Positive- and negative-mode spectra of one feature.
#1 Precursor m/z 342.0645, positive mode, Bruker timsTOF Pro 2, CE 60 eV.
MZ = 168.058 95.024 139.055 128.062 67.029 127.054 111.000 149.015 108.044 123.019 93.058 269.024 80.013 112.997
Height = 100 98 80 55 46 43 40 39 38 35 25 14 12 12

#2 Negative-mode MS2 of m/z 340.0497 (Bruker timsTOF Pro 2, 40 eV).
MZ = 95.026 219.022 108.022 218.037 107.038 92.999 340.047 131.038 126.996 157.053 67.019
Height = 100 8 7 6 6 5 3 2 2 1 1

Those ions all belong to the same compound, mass 341.0572 from 342.0645 as [M+H]+, 341.0570 from 340.0497 as [M-H]-.
Formula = C17H12ClN3O3
Fragments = from the [M-H]- precursor, 218.037 C12H9ClNO-; 95.026 C4H3N2O-
Smiles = O=C(Nc1ccc(Oc2cccc(Cl)c2)cc1)c1ccc(=O)[nH]n1
